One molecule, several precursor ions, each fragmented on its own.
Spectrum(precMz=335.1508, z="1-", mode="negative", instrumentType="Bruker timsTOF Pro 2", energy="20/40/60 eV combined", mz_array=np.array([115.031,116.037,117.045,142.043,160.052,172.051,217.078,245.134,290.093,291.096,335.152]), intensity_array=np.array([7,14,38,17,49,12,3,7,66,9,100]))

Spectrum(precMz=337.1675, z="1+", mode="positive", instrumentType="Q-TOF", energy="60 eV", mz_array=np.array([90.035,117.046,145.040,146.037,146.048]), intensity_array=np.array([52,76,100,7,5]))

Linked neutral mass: 336.1581 from 335.1508 as [M-H]-; 336.1602 from 337.1675 as [M+H]+
Suggest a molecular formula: C19H20N4O2
Fragment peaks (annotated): from the [M+H]+ precursor, 146.048 C8H6N2O+, 145.040 C8H5N2O+, 117.046 C7H5N2+
2D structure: CN(C)C(=O)C(Cc1ccccc1)NC(=O)c1cccc2cn[nH]c12
